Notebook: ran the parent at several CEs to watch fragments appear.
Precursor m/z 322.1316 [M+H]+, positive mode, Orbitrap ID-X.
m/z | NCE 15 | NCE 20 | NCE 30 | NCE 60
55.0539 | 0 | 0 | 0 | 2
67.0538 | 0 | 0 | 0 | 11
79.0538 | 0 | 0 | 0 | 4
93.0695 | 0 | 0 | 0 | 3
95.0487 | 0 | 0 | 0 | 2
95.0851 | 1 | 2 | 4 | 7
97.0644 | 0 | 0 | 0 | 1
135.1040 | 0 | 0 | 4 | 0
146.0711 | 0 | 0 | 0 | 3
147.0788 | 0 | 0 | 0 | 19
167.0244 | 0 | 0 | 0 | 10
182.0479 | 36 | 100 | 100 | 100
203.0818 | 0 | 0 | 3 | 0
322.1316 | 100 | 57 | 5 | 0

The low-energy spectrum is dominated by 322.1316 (C16H21ClN3O2+), the high-energy spectrum by 182.0479 (C8H9ClN3+).
Major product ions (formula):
182.0479 C8H9ClN3+, 147.0788 C8H9N3+, 67.0538 C5H7+
What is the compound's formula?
C16H20ClN3O2
Which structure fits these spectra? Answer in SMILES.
Cn1c(NC(=O)CCC2CCOCC2)nc2c(Cl)cccc21
